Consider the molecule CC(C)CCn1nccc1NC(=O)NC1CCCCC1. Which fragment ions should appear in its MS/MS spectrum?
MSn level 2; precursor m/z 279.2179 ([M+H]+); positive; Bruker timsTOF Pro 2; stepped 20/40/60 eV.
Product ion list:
mz          norm. int.
-----------------------
84.056      757
100.112     94
110.035     158
154.135     1000
180.114     573
279.219     494
